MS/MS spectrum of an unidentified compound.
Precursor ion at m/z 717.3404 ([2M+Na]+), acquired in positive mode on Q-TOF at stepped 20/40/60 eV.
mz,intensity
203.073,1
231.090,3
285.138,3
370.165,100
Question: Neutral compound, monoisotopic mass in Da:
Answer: 347.1758
Question: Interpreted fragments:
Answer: 370.165 C17H22FN5NaO2+
Question: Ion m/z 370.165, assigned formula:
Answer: C17H22FN5NaO2+
Question: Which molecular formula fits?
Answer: C17H22FN5O2
Question: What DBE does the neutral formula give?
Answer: 9
Question: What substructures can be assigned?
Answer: amide, alcohol, tertiary amine, benzene ring, pyrrolidine, aryl fluoride
Question: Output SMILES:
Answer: CN(Cc1ccc(F)cc1)C(=O)CN1CCC(O)(Cn2ccnn2)C1
